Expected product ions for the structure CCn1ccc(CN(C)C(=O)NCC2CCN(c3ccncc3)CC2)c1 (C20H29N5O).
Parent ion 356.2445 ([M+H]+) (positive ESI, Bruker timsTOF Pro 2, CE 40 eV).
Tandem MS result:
(218.1295 100.0)[C12H16N3O+] (108.0813 20.3)[C7H10N+] (175.1237 5.5)[C11H15N2+]
